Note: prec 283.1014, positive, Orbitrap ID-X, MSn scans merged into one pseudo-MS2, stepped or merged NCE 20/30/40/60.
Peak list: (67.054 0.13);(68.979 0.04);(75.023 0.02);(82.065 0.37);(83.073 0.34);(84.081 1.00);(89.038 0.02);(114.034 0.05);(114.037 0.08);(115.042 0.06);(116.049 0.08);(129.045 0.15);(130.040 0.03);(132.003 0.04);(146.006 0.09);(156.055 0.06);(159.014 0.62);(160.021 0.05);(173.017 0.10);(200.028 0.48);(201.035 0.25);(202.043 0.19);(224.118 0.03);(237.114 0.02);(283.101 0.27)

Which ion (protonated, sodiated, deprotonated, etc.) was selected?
[M+H]+
Best-fit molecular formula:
C15H14N4S
Proposed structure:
N(Nc1nc(-c2ccc(C#N)cc2)cs1)=C1CCCC1
Name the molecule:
Remodelin
